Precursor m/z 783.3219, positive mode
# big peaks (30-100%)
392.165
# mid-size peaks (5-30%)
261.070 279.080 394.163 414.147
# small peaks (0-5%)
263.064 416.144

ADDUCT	[2M+H]+
NEUTRAL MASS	391.1566
FORMULA	C19H25N3O4S
FRAGMENTS	279.080 C13H15N2O3S+
RDBE	9
SMILES	Cc1c(C(=O)OCC(=O)NCC(C)C)sc2nc3n(c(=O)c12)CCCCC3
INSTRUMENT	Bruker timsTOF Pro 2
COLLISION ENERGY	stepped 20/40/60 eV
CCS	273.4
